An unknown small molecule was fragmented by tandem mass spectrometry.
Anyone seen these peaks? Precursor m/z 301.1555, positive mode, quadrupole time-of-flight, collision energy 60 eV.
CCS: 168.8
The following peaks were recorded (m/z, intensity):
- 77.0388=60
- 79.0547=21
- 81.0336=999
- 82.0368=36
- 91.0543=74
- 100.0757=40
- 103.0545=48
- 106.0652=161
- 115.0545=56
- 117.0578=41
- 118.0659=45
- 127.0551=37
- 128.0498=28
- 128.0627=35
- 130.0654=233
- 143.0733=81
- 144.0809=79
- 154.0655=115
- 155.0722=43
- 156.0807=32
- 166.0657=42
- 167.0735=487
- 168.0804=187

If [M+H]+ is correct, the neutral compound is 301.1555 - 1.0073 = 300.1482 Da.
We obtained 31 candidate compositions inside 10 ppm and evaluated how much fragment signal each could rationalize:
C17H20N2O3 +2.8 ppm, 99%
C11H21N6O2P +6.2 ppm, 90%
C10H17FN8O2 +7.9 ppm, 97%
Going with C17H20N2O3 here - most fragments fit it, +2.8 ppm off, RDBE 9.
Sub-formulas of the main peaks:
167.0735 C12H9N+, loss of C5H12NO3
154.0655 C11H8N+, loss of C6H13NO3
130.0654 C9H8N+, loss of C8H13NO3
106.0652 C7H8N+, loss of C10H13NO3
81.0336 C5H5O+, loss of C12H16N2O2
Product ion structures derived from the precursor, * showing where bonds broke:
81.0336 *Cc1ccco1
Verdict: O=C(CN(Cc1ccco1)c1ccccc1)N1CCOCC1 (formula C17H20N2O3).
